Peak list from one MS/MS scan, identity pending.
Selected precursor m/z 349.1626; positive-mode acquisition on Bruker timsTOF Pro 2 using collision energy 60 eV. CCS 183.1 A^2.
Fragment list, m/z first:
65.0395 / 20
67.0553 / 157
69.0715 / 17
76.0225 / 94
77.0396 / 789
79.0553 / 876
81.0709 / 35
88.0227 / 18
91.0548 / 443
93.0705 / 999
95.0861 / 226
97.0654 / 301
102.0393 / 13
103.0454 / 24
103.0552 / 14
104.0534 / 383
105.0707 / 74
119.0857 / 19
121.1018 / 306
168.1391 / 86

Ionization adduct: [M+H]+. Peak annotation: 93.0705 C7H9+, 79.0553 C6H7+, 77.0396 C6H5+. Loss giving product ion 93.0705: C8H20N2O3S2. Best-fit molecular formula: C15H28N2O3S2. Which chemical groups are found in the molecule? secondary amine; sulfonamide; thioether. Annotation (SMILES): C1CC2(CCCO2)CCC1NCCS(=O)(=O)N1CCSCC1.
